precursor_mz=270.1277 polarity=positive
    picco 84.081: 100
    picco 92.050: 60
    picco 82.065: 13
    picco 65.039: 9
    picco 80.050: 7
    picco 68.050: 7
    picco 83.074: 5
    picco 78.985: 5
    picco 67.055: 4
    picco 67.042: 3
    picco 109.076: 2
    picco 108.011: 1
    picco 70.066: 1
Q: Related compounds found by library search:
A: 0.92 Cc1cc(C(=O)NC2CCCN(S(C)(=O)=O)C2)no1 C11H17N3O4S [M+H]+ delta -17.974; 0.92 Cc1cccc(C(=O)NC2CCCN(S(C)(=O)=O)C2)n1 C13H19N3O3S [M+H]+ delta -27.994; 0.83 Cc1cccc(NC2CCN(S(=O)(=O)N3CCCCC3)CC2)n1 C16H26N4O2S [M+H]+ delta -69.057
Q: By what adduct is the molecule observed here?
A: [M+H]+
Q: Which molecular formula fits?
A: C12H19N3O2S
Q: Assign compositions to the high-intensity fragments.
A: 92.050 C6H6N+, 84.081 C5H10N+, 82.065 C5H8N+, 80.050 C5H6N+, 65.039 C5H5+
Q: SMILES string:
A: CS(=O)(=O)N1CCC(NCc2ccccn2)CC1
Q: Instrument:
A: Bruker timsTOF Pro 2
Q: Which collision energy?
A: 60 eV
Q: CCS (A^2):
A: 154.4
